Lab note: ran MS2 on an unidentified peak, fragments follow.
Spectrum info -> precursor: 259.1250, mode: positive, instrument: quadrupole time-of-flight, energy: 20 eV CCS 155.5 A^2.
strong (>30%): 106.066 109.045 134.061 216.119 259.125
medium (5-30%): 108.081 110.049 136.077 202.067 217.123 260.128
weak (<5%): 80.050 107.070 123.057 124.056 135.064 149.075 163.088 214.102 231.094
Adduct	[M+H]+
Formula	C15H15FN2O
Smiles	O=C(NCc1ccccc1F)c1[nH]ccc1C1CC1
